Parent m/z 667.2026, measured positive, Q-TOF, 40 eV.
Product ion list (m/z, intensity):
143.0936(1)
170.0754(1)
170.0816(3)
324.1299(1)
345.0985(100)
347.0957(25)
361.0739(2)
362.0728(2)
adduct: [2M+Na]+
formula: C16H19ClN2O3
precursor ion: C32H38Cl2N4NaO6+
groups: amide; lactam; alcohol; benzene ring; aryl chloride
smiles: c1cc(Cl)cc2c1N(C(=O)CN1CCCCC(O)C1=O)CC2
name: 1-[2-(5-chloro-2,3-dihydro-1H-indol-1-yl)-2-oxoethyl]-3-hydroxyazepan-2-one
